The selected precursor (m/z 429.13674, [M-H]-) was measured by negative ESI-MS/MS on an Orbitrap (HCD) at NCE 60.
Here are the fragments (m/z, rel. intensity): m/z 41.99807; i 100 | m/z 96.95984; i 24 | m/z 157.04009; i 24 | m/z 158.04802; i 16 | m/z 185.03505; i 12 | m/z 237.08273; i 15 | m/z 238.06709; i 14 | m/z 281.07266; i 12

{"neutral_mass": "430.1441", "formula": "C24H19FN4O3", "fragments": "281.07266 C16H10FN2O2-; 238.06709 C15H9FNO-; 237.08273 C15H10FN2-; 185.03505 C10H5N2O2-; 158.04802 C9H6N2O-; 157.04009 C9H5N2O-; 41.99807 CNO-", "diagnostic_ions": "41.99807 = cyanate", "smiles": "NC(=O)Nc1ccc(CNC(=O)c2ccccc2-c2ncc(-c3ccc(F)cc3)o2)cc1"}
